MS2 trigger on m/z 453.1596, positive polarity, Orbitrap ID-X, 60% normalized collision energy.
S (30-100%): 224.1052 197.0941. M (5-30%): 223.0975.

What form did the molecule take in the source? [M+H]+. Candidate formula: C23H24N4O4S. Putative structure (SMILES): CCOc1ccc(S(=O)(=O)Nc2ccc(-c3cn4ccc(C)nc4n3)cc2)c(OCC)c1.
